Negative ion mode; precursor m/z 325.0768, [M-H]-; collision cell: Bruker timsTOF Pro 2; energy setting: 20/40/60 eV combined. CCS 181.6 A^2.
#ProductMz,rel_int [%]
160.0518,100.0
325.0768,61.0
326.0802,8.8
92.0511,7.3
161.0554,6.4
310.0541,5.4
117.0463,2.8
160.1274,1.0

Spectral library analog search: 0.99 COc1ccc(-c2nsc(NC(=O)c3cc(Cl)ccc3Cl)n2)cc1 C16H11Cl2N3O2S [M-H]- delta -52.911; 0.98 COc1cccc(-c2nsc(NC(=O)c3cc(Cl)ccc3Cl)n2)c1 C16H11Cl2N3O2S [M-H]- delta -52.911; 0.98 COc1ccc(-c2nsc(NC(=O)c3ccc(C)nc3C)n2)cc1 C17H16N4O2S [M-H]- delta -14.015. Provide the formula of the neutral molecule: C16H14N4O2S. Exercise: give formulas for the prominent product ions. 310.0541 C15H10N4O2S-, 92.0511 C6H6N-. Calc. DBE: 12. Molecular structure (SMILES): COc1ccc(-c2nsc(NC(=O)c3ccc(C)nc3)n2)cc1.
